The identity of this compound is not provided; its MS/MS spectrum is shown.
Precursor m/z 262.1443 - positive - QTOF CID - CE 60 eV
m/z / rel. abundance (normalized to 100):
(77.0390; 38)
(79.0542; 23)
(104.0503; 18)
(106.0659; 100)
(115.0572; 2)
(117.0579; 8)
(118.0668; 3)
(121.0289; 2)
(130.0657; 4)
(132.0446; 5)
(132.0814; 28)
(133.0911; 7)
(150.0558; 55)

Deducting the [M+H]+ adduct from the precursor gives 262.1443 - 1.0073 = 261.1370 Da.
Note: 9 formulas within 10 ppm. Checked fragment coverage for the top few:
C8H19N7OS -0.6 ppm, 75%
C15H19NO3 +2.0 ppm, 97%
C9H20N5O2P +6.0 ppm, 58%
C13H16FN5 -7.5 ppm, 77%
C8H16FN7O2 +7.9 ppm, 72%
In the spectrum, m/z 150.0558 is attributed to C8H8NO2+ from C15H19NO3, which C13H16FN5 cannot reproduce.
Formula C15H19NO3 matches the most product ion signal (+2.0 ppm, 7 rings plus double bonds).
Fragment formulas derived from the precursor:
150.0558 C8H8NO2+, loss of C7H12O
132.0814 C9H10N+, loss of C6H10O3
106.0659 C7H8N+, loss of C8H12O3
79.0542 C6H7+, loss of C9H13NO3
77.0390 C6H5+, loss of C9H15NO3; phenyl
Fragment-to-structure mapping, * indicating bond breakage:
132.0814 *c1cccc2c1CCCN2*
Everything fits 1-(2-methylbutanoyl)-1,2,3,4-tetrahydroquinoline-5-carboxylic acid, C15H19NO3, SMILES CCC(C)C(=O)N1CCCc2c(C(=O)O)cccc21.
